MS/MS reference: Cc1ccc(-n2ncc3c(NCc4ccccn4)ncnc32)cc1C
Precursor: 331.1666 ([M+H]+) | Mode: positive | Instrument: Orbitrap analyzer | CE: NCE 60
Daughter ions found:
65.038 27
92.049 53 C6H6N+
110.060 100
156.055 11
212.106 9
238.109 21 C13H12N5+
239.117 19 C13H13N5+
314.141 10 C19H16N5+
